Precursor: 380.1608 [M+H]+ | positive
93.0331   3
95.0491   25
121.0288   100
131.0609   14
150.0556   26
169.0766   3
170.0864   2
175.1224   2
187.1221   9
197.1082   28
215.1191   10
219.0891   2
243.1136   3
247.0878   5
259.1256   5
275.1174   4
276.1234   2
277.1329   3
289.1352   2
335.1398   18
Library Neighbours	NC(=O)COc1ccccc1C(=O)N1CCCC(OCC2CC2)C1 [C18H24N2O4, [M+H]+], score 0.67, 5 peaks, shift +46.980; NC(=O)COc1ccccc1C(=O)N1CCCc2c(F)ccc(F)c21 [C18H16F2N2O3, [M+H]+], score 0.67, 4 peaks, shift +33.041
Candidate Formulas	C21H21N3O4 (+0.8 ppm), C9H21F4N9OS (+2.5 ppm), C16H22ClN7O2 (+3.1 ppm), C22H22FN3S (+4.4 ppm), C21H24ClF2NO (+5.5 ppm); 92 CHNOPSFCl formulas within 10 ppm
Formula	C21H21N3O4
Fragments	335.1398 C20H19N2O3+; 215.1191 C13H15N2O+; 197.1082 C13H13N2+; 187.1221 C12H15N2+; 150.0556 C8H8NO2+; 131.0609 C8H7N2+; 121.0288 C7H5O2+; 95.0491 C6H7O+
Neutral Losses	CH3NO (formamide (or NH3 + CO)) to 335.1398
Smiles	NC(=O)c1ccccc1OCC(=O)N1c2ccccc2NC(=O)C12CCCC2
Instrument	Bruker timsTOF Pro 2
Collision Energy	40 eV
Ccs	188.2
